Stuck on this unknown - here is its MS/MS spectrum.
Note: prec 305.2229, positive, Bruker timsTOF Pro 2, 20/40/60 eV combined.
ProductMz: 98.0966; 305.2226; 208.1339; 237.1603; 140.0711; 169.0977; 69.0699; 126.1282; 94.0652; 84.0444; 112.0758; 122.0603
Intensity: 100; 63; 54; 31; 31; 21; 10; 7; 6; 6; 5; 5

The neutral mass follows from [M+H]+ as 305.2229 - 1.0073 = 304.2156 Da.
Considering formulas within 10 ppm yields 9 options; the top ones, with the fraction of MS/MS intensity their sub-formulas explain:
C11H28N8S -0.5 ppm, 94%
C18H28N2O2 +1.8 ppm, 100%
C13H29ClN6 +4.6 ppm, 82%
C11H25FN8O +6.9 ppm, 49%
Looks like C18H28N2O2 is the answer: fragments fit, +1.8 ppm, RDBE 6.
Product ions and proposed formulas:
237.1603 C13H21N2O2+, loss of C5H8
208.1339 C12H18NO2+, loss of C6H11N
169.0977 C8H13N2O2+, loss of C10H16
140.0711 C7H10NO2+, loss of C11H19N
98.0966 C6H12N+, loss of C12H17NO2
Matched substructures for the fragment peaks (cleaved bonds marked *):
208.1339 *C(=O)CC(*)C(=O)N(CC=C)C1CCCC1
169.0977 *N1CC(C(=O)N(*)CC=C)CC1=O
Everything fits C=CCN(C(=O)C1CC(=O)N(C2CCCC2)C1)C1CCCC1, a C18H28N2O2 molecule.
